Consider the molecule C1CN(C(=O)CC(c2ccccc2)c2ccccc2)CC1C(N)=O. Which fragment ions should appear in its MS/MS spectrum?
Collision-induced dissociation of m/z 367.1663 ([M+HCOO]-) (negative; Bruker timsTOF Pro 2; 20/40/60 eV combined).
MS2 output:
[70.0300,50] (C3H4NO-)
[113.0724,411] (C5H9N2O-)
[207.0807,76] (C15H11O-)
[321.1603,1000] (C20H21N2O2-)
[322.1593,20]
Ion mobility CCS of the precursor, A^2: 188.9
